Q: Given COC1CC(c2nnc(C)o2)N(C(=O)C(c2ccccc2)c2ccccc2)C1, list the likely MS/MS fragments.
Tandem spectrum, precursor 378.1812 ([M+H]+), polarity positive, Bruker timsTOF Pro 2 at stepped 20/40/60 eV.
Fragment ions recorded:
'167.086','1.00'
'100.076','0.70'
'184.108','0.27'
'152.062','0.26'
'165.070','0.25'
'68.050','0.15'
'378.182','0.06'
'85.040','0.06'
CCS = 190.6
